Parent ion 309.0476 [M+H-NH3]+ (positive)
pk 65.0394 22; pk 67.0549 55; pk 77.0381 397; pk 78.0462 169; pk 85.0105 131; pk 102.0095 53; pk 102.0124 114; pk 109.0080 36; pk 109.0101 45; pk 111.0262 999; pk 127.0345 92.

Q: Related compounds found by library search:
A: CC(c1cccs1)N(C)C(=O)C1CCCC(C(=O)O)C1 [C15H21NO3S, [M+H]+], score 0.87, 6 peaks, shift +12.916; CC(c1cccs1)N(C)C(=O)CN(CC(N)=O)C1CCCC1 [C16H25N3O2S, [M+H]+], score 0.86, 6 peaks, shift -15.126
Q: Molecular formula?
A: C12H15N5O2S2
Q: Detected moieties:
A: amide; imide; urea; thioether; thiophene
Q: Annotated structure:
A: NC(=O)NC(=O)CCSc1nncn1CCc1cccs1
Q: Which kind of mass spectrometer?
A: Bruker timsTOF Pro 2
Q: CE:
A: 60 eV
Q: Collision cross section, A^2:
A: 160.6
